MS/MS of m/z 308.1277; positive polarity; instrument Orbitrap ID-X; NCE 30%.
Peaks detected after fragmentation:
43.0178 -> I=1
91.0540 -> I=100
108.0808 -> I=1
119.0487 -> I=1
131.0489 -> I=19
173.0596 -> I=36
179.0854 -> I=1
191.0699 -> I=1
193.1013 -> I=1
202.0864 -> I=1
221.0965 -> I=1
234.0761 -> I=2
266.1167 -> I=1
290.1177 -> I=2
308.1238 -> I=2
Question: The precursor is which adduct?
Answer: [M+H]+
Question: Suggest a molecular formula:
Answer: C19H17NO3
Question: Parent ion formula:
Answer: C19H18NO3+
Question: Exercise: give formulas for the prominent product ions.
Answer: 173.0596 C11H9O2+, 131.0489 C9H7O+, 91.0540 C7H7+
Question: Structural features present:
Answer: lactam; ketone; benzene ring
Question: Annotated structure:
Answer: CC(=O)C1=C(O)C(=O)N(Cc2ccccc2)C1c1ccccc1
